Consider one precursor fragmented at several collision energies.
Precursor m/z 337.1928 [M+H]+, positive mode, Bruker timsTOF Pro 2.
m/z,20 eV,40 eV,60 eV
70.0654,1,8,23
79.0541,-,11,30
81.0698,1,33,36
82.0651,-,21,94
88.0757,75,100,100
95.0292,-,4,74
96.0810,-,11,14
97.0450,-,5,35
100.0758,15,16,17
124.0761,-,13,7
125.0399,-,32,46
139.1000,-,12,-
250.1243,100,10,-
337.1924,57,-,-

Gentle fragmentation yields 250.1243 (C14H17FNO2+) as the main ion, while stronger fragmentation makes 88.0757 (C4H10NO+) the main ion.
fragments: 250.1243 C14H17FNO2+; 139.1000 C8H13NO+; 125.0399 C7H6FO+; 124.0761 C7H10NO+; 100.0758 C5H10NO+; 97.0450 C6H6F+; 96.0810 C6H10N+; 95.0292 C6H4F+
formula: C18H25FN2O3
smiles: CC1(N2CCOCC2)CCN(C(=O)COc2cccc(F)c2)CC1
